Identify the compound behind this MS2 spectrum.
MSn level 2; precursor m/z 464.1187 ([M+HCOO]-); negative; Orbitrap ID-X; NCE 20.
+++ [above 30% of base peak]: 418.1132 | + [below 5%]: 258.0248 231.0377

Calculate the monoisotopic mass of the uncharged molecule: 419.1205. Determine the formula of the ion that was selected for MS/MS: C20H17F3N5O5-. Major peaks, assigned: 418.1132 C19H15F3N5O3-. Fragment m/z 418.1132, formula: C19H15F3N5O3-. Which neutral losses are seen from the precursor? CH2O2 (formic acid from the adduct) to 418.1132. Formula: C19H16F3N5O3. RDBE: 13. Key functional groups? amide, benzene ring, pyridine, trifluoromethyl. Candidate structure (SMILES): c1ncccc1-c1nn(CC(=O)Nc2ccc(OC(F)(F)F)cc2)c(=O)n1C1CC1.
